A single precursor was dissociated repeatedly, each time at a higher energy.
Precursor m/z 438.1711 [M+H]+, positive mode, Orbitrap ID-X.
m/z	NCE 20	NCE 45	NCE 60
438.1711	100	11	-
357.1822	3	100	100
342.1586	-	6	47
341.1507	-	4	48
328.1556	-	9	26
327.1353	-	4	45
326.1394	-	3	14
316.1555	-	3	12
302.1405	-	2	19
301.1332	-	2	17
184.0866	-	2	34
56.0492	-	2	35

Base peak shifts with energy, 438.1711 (C21H24N7O2S+) first, then 357.1822 (C21H21N6+) at the top of the ramp.
Major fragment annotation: 357.1822 C21H21N6+, 342.1586 C20H18N6+, 341.1507 C20H17N6+, 328.1556 C20H18N5+. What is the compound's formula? C21H23N7O2S. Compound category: Organonitrogen compounds / Amines. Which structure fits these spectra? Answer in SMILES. Cc1ccc(Nc2nccc(N(C)c3ccc4c(C)n(C)nc4c3)n2)cc1S(N)(=O)=O. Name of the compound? Pazopanib.
